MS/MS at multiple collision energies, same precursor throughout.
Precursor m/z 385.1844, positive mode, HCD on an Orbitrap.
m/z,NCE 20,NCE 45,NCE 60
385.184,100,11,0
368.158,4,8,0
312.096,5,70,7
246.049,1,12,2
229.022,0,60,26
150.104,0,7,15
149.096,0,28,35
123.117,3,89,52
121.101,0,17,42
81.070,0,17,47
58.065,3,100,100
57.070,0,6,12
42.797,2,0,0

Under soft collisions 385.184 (C19H34BrN2O+) leads; under hard collisions 58.065 (C3H8N+) leads.
Q: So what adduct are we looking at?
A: [M+H]+
Q: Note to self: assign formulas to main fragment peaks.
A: 312.096 C15H23BrNO+, 246.049 C10H17BrNO+, 229.022 C10H14BrO+, 150.104 C10H14O+, 149.096 C10H13O+, 123.117 C9H15+, 121.101 C9H13+, 81.070 C6H9+
Q: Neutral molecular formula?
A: C19H33BrN2O
Q: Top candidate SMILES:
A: C1CC2(C(=O)NC3CC(C)(C)NC(C)(C)C3)C(Br)C1(C)C2(C)C
Q: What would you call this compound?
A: 6-bromo-4,5,5-trimethyl-N-(2,2,6,6-tetramethylpiperidin-4-yl)bicyclo[2.1.1]hexane-1-carboxamide
